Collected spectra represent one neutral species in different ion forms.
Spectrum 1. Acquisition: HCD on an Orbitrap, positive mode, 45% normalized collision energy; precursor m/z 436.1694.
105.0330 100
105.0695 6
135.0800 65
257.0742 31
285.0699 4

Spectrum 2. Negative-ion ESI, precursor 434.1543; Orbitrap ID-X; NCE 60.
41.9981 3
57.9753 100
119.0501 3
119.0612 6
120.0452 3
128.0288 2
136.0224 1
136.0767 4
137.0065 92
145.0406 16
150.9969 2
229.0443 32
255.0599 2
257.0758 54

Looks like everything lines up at 435.1621 from 436.1694 as [M+H]+, 435.1616 from 434.1543 as [M-H]- neutral.
1. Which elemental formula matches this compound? C24H25N3O3S
2. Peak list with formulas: from the [M+H]+ precursor, 257.0742 C14H13N2OS+, 135.0800 C9H11O+, 105.0695 C8H9+, 105.0330 C7H5O+
3. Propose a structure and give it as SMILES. COc1ccccc1CCNC(=O)C1CCCc2sc(NC(=O)c3ccccc3)nc21
